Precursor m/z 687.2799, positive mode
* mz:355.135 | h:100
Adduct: [2M+Na]+
Formula: C17H18F2N4O
Instrument: Bruker timsTOF Pro 2
Collision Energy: stepped 20/40/60 eV
Ccs: 260.9
